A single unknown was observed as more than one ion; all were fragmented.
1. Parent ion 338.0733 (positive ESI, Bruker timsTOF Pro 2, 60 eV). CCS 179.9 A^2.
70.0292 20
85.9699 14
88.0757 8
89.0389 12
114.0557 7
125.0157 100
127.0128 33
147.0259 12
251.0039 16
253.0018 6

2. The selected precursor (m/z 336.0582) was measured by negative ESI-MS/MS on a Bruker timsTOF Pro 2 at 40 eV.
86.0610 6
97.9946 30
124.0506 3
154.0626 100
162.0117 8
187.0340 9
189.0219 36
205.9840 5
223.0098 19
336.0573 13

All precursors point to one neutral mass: 337.0660 from 338.0733 as [M+H]+, 337.0655 from 336.0582 as [M-H]-.
1. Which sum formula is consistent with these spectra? C15H16ClN3O2S
2. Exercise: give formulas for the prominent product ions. from the [M+H]+ precursor, 251.0039 C11H8ClN2OS+, 125.0157 C7H6Cl+, 89.0389 C7H5+, 88.0757 C4H10NO+, 70.0292 C3H4NO+
3. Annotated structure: O=C(Nc1ncc(Cc2ccccc2Cl)s1)N1CCOCC1
